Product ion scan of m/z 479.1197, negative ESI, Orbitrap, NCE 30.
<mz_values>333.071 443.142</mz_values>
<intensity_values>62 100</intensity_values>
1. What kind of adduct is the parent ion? [M+Cl]-
2. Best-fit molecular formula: C18H28N4O5S2
3. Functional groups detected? amide; sulfonamide; benzene ring; piperazine
4. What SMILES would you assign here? C1CCCN(S(=O)(=O)N2CCN(S(=O)(=O)c3ccc(NC(C)=O)cc3)CC2)CC1
